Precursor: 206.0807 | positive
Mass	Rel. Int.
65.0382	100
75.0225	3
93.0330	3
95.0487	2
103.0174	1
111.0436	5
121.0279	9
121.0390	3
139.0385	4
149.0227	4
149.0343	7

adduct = [M+H]+
neutral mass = 205.0739
candidate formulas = C9H13F2NS (-1.2 ppm), C6H12ClN5O (+1.9 ppm), C11H11NO3 (-2.3 ppm), C5H12N5O2P (+2.7 ppm), C6H11F4NO2 (+4.1 ppm)
formula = C11H11NO3
precursor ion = C11H12NO3+
fragments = 149.0227 C8H5O3+; 121.0279 C7H5O2+; 93.0330 C6H5O+
name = 4-(cyclopropylcarbamoyl)benzoic acid
smiles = O=C(O)c1ccc(C(=O)NC2CC2)cc1
instrument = Orbitrap ID-X
collision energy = NCE 60
